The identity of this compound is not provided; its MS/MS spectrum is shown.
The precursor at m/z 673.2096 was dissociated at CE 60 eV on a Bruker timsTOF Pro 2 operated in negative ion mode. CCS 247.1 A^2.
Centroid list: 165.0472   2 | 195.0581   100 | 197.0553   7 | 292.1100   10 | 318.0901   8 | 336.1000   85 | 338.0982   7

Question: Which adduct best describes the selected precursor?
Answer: [2M-H]-
Question: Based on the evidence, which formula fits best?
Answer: C17H20ClNO4
Question: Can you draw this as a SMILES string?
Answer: O=C(O)C1CC1C(=O)NCC1(c2cccc(Cl)c2)CCOCC1
